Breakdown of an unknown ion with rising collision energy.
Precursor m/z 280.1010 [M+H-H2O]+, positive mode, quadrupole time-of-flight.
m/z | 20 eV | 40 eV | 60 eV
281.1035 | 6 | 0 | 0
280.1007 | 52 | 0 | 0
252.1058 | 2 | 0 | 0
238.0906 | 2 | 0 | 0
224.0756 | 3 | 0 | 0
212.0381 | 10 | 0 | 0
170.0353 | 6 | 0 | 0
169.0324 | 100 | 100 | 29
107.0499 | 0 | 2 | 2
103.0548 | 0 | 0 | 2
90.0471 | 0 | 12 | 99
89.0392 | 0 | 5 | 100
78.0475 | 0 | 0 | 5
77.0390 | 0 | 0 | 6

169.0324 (C8H9O2S+) is most intense at low collision energy but is overtaken by 89.0392 (C7H5+) at high collision energy.
Q: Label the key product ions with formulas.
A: 169.0324 C8H9O2S+, 90.0471 C7H6+, 89.0392 C7H5+
Q: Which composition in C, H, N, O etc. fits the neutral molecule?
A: C14H19NO4S
Q: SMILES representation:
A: CC(O)(C(=O)NCc1cccc(S(C)(=O)=O)c1)C1CC1
